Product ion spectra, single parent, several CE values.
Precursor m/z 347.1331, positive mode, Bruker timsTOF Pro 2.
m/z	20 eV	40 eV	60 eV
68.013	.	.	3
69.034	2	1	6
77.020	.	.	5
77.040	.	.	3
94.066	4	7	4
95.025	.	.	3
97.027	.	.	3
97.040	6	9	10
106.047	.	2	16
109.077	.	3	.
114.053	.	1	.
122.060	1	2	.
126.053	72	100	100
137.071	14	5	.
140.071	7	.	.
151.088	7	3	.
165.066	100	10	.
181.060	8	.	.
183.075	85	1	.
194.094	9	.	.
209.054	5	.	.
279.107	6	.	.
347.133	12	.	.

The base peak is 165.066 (C8H9N2O2+) when the collision energy is low and 126.053 (C4H7F3N+) when it is high.
Adduct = [M+H]+
Fragments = 183.075 C6H10F3N2O+; 165.066 C8H9N2O2+; 137.071 C7H9N2O+; 126.053 C4H7F3N+; 106.047 C4H6F2N+
Formula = C14H17F3N4O3
Smiles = Cc1noc(C2CC2)c1NC(=O)N1CC(=O)N(CCC(F)(F)F)C1
